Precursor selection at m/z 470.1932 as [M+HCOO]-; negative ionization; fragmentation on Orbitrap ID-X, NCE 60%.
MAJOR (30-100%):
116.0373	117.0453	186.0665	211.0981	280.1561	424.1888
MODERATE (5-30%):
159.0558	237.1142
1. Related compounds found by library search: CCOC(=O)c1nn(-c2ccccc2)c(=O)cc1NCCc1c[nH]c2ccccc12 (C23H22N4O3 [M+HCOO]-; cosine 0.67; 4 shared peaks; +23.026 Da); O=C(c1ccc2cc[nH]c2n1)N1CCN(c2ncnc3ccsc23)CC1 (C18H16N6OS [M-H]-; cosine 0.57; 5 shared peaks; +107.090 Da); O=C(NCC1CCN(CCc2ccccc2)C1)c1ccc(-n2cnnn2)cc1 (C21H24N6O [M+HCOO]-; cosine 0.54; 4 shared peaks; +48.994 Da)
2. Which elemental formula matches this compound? C24H23N7O
3. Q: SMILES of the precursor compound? O=C(c1ccc2nc[nH]c2c1)N1CCN(c2nc(-c3ccccn3)nc3c2CCC3)CC1
